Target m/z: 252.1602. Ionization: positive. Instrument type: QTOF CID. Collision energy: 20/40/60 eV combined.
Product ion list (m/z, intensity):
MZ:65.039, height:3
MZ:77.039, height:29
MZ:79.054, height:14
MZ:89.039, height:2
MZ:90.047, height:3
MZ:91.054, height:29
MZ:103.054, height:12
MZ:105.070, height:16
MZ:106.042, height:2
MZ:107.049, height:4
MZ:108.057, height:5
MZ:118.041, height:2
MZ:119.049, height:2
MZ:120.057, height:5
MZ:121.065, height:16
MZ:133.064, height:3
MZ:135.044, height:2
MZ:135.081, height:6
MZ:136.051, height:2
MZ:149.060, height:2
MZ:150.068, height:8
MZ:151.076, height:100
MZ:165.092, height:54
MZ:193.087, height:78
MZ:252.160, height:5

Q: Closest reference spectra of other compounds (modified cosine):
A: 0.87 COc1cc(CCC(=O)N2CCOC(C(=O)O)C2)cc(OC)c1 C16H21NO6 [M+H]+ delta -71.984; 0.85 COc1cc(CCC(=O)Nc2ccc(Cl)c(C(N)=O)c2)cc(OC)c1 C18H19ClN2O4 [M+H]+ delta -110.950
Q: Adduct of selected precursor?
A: [M+H]+
Q: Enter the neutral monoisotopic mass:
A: 251.1521
Q: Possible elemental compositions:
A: C7H21N7OS (+0.4 ppm), C11H22FNO4 (-1.4 ppm), C14H21NO3 (+3.1 ppm), C12H18FN5 (-6.8 ppm); 8 CHNOPSFCl formulas within 10 ppm
Q: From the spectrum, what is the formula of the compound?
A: C14H21NO3
Q: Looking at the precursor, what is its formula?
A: C14H22NO3+
Q: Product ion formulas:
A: 193.087 C11H13O3+; 165.092 C10H13O2+; 151.076 C9H11O2+; 91.054 C7H7+; 77.039 C6H5+
Q: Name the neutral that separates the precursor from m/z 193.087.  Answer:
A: C3H9N
Q: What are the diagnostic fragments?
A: 91.054 = benzyl/tropylium, 77.039 = phenyl
Q: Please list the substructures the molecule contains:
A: amide, methoxy, benzene ring
Q: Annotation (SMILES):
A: COc1cc(CCC(=O)NC(C)C)cc(OC)c1
